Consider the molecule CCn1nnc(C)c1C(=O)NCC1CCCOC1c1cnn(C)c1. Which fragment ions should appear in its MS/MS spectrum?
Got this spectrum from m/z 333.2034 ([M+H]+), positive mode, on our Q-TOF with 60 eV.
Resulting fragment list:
[95.061]=100 | [110.036]=48 | [94.066]=42 | [135.092]=35 | [108.081]=30 | [121.076]=27 | [119.061]=20 | [120.069]=20 | [93.058]=18 | [133.077]=16 | [167.118]=15 | [97.066]=15
Collision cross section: 179.0
